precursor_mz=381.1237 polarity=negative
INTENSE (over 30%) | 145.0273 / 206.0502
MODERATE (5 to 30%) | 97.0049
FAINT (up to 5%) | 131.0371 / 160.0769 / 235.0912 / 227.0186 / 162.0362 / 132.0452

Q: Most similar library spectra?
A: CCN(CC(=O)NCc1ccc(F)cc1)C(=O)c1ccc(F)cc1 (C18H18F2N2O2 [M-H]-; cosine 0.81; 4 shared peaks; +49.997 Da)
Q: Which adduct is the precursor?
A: [M-H]-
Q: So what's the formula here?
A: C19H18F4N2O2
Q: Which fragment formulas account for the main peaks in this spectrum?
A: 206.0502 C10H7FN2O2-; 145.0273 C7H4F3-
Q: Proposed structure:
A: CCN(CC(=O)NCc1ccc(F)cc1)C(=O)c1ccccc1C(F)(F)F
Q: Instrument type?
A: Bruker timsTOF Pro 2
Q: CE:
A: 40 eV
Q: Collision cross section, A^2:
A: 184.1
